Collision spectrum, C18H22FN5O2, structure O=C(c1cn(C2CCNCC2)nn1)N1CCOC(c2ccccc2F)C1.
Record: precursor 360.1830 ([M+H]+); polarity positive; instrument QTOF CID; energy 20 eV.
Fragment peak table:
**BIG PEAKS (>30%)** 84.082 [C5H10N+]; 182.099 [C10H13FNO+]; 277.113; 360.184 [C18H23FN5O2+]
**MID-SIZE PEAKS (5-30%)** 82.066 [C5H8N+]; 151.088; 222.136; 249.104
**SMALL PEAKS (<5%)** 139.062 [C5H7N4O+]; 190.103; 231.094; 234.093
